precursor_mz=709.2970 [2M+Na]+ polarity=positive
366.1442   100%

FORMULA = C18H21N3O4
INSTRUMENT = Bruker timsTOF Pro 2
COLLISION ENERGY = 20 eV
CCS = 263.4
